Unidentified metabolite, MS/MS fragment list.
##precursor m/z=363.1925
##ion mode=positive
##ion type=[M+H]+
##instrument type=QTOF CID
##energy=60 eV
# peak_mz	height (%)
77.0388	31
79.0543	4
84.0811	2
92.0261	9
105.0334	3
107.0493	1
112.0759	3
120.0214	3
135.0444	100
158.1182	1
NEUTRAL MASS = 362.1842
DIAGNOSTIC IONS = 135.0444 = methylenedioxybenzyl or methoxybenzoyl; 105.0334 = benzoyl; 84.0811 = tetrahydropyridinium (piperidine type); 77.0388 = phenyl
FORMULA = C19H26N2O5
RDBE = 8
GROUPS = ester; amide; methoxy; benzene ring; piperidine
SMILES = CCOC(=O)C1CCN(C(=O)CCNC(=O)c2ccccc2OC)CC1
